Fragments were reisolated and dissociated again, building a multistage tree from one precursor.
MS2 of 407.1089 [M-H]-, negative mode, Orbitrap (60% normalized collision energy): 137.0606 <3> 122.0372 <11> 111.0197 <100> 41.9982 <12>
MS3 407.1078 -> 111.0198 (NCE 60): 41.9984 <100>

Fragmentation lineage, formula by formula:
C18H19N2O9- -(C14H16O7)-> C4H3N2O2-
Formula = C18H20N2O9
Class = Nucleosides, nucleotides, and analogues > Pyrimidine nucleosides
Np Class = Carbohydrates; Nucleosides
Smiles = COc1cc(O)cc(C)c1C(=O)OC1C(CO)OC(n2ccc(=O)[nH]c2=O)C1O
Name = Kipukasin I
